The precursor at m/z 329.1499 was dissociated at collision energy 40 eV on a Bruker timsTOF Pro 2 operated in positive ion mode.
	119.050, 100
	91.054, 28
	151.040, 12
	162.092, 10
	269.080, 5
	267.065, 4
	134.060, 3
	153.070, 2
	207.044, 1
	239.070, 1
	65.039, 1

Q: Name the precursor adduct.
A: [M+H]+
Q: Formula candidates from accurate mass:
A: C18H20N2O4 (+1.0 ppm), C14H24F3O3P (+3.4 ppm), C13H29ClN2OS2 (+5.0 ppm), C11H17FN8O3 (+5.7 ppm); 51 CHNOPSFCl formulas within 10 ppm
Q: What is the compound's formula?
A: C18H20N2O4
Q: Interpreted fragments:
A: 269.080 C16H13O4+, 162.092 C10H12NO+, 151.040 C8H7O3+, 119.050 C8H7O+, 91.054 C7H7+
Q: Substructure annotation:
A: amide; methoxy; benzene ring
Q: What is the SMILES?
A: COc1cccc(C(N)=O)c1OCc1cccc(C(=O)N(C)C)c1
